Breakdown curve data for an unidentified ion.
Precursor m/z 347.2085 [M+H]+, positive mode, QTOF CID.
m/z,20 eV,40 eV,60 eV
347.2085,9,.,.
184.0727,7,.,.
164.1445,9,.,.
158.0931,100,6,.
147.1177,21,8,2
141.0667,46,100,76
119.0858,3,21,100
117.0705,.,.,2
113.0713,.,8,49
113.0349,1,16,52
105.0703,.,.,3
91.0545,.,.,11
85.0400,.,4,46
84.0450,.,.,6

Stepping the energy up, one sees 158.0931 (C6H12N3O2+) lose its lead to 119.0858 (C9H11+).
Q: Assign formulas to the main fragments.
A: 158.0931 C6H12N3O2+, 147.1177 C11H15+, 141.0667 C6H9N2O2+, 119.0858 C9H11+, 113.0713 C5H9N2O+, 113.0349 C4H5N2O2+, 91.0545 C7H7+, 85.0400 C3H5N2O+
Q: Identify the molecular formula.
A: C18H26N4O3
Q: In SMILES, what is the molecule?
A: Cc1ccc(CC(C)NC(=O)NCCCN2C(=O)CNC2=O)c(C)c1
Q: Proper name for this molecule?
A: 1-[1-(2,4-dimethylphenyl)propan-2-yl]-3-[3-(2,5-dioxoimidazolidin-1-yl)propyl]urea
